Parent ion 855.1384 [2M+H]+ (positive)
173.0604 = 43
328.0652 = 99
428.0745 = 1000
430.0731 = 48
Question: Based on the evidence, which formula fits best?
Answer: C20H17N3O4S2
Question: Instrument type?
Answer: Bruker timsTOF Pro 2
Question: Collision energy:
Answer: 40 eV
Question: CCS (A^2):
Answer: 278.2
